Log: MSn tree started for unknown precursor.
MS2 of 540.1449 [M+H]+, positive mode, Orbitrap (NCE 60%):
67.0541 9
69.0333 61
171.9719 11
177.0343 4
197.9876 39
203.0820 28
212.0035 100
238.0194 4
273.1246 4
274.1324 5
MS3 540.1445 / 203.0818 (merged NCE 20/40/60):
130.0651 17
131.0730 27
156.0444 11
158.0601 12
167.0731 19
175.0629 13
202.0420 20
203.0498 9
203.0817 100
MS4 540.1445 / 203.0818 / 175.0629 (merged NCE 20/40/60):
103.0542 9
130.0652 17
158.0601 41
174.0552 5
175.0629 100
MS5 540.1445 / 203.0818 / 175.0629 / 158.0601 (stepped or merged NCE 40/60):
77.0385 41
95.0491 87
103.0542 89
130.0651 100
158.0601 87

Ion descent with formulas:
C28H28Cl2N3O4+, minus C17H17Cl2NO2 gives C11H11N2O2+, minus CH2N gives C10H9NO2+, minus HO gives C10H8NO+
What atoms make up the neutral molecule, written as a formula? C28H27Cl2N3O4. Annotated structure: Cn1cc(C(=O)O)c2ccc(N3CCC(OCc4c(-c5c(Cl)cccc5Cl)noc4C4CC4)CC3)cc21.
